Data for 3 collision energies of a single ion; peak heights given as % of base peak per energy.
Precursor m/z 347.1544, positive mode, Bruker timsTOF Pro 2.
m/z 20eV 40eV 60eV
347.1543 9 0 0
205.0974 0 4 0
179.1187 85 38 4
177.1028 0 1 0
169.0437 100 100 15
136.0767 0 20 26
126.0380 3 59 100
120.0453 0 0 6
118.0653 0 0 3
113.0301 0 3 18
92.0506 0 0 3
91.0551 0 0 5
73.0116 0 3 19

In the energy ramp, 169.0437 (C7H9N2OS+) starts as the base peak and 126.0380 (C6H8NS+) ends as it.
ADDUCT	[M+H]+
FRAGMENTS	179.1187 C10H15N2O+, 169.0437 C7H9N2OS+, 136.0767 C8H10NO+, 126.0380 C6H8NS+, 113.0301 C5H7NS+
FORMULA	C17H22N4O2S
NAME	4-(2-hydroxyphenyl)-N-[2-(5-methyl-1,3-thiazol-2-yl)ethyl]piperazine-1-carboxamide
SMILES	Cc1cnc(CCNC(=O)N2CCN(c3ccccc3O)CC2)s1
